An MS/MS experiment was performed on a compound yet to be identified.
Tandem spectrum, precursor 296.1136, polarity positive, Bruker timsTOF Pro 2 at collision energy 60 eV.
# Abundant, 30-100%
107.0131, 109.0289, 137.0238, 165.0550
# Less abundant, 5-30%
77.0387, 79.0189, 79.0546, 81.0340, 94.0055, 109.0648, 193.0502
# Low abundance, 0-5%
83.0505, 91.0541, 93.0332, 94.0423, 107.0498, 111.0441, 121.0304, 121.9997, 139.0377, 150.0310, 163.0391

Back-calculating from [M+H]+, 296.1136 - 1.0073 yields a neutral mass of 295.1063 Da.
Mass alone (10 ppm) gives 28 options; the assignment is C14H17NO6, error +2.5 ppm, RDBE 7.
Top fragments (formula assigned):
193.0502 C10H9O4+, loss of C4H9NO2
165.0550 C9H9O3+, loss of C5H9NO3
137.0238 C7H5O3+, loss of C7H13NO3
109.0289 C6H5O2+, loss of C8H13NO4
107.0131 C6H3O2+, loss of C8H15NO4
94.0055 C5H2O2+, loss of C9H16NO4
77.0387 C6H5+, loss of C8H13NO6; phenyl
Interpreted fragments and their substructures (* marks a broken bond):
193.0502 *C(=O)c1cc(OC)c2c(c1)OCCO2
165.0550 *c1cc(OC)c2c(c1)OCCO2
Everything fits COc1cc(C(=O)NCC(C)C(=O)O)cc2c1OCCO2, a C14H17NO6 molecule.
A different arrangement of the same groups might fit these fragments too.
